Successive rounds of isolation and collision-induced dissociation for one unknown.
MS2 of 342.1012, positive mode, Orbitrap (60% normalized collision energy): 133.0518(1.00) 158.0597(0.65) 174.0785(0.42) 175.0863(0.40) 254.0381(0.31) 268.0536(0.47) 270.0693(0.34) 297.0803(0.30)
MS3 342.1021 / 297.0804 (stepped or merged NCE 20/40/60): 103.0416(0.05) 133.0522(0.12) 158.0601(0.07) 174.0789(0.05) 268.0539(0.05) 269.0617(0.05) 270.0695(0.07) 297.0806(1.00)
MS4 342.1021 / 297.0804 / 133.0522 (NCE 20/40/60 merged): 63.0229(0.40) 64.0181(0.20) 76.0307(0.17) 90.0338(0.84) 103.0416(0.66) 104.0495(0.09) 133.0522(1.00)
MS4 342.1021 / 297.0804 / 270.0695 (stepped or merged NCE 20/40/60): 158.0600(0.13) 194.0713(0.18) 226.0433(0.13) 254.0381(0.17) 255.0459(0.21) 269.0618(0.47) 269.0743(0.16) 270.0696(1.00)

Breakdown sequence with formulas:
C16H16N5O2S+, minus CH3NO gives C15H13N4OS+, minus CHN gives C14H12N3OS+
1. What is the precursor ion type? [M+H]+
2. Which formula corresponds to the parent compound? C16H15N5O2S
3. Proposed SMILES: COc1ccc(-c2ccnn2-c2ccc(SCC(N)=O)nn2)cc1
